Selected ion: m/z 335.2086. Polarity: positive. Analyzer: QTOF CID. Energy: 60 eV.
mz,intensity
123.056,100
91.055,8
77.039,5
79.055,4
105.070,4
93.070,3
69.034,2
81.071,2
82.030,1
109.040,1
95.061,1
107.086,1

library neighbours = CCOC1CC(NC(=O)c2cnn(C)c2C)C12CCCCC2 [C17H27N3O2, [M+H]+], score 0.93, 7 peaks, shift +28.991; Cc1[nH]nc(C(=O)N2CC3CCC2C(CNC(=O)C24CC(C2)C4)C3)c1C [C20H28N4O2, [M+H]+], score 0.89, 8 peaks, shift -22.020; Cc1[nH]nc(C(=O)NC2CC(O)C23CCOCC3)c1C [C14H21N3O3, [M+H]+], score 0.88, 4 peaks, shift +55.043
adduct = [M+H]+
formula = C17H26N4O3
fragments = 123.056 C6H7N2O+, 91.055 C7H7+, 77.039 C6H5+
rdbe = 7
smiles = Cc1cc(C(=O)N2CCC(CC3OCCC3C(N)=O)CC2)n(C)n1
